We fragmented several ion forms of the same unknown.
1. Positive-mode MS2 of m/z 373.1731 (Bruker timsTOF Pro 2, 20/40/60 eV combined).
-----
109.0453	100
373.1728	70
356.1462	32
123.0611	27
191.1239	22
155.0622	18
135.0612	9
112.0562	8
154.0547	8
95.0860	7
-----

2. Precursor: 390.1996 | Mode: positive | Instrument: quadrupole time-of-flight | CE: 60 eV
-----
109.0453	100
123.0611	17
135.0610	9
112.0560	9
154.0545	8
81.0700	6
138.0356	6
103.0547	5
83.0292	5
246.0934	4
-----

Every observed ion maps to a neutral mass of 372.1658 from 373.1731 as [M+H]+; 372.1658 from 390.1996 as [M+NH4]+.
Q: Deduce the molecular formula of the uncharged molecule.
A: C21H22F2N2O2
Q: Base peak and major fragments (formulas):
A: from the [M+H]+ precursor, 356.1462 C21H20F2NO2+, 112.0562 C6H7FN+, 109.0453 C7H6F+, 95.0860 C7H11+
Q: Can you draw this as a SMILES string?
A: NC(=O)c1cc(NC(=O)C2(Cc3cccc(F)c3)CCCCC2)ccc1F
